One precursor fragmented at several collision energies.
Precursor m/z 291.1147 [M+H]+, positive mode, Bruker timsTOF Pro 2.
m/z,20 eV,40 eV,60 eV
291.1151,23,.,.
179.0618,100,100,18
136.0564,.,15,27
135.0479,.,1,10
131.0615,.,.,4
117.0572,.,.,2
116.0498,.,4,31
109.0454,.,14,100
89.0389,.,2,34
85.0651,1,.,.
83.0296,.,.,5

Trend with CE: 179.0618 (C9H8FN2O+) dominant early, 109.0454 (C7H6F+) dominant late.
{"formula": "C15H15FN2O3", "smiles": "N(C(=O)C1CCOCC1)c1nc(-c2ccccc2F)co1"}
